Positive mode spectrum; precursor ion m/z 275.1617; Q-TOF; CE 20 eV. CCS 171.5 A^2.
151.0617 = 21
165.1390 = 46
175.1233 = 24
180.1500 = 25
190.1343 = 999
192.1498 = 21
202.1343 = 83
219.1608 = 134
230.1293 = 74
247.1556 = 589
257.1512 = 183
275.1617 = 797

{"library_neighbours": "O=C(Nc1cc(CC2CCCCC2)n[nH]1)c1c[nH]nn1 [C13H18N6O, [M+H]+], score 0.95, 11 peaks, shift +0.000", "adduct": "[M+H]+", "formula": "C13H18N6O", "fragments": "257.1512 C13H17N6+; 190.1343 C11H16N3+; 165.1390 C10H17N2+", "rdbe": "8", "smiles": "O=C(Nc1cc(C2CCCCCC2)[nH]n1)c1c[nH]nn1"}
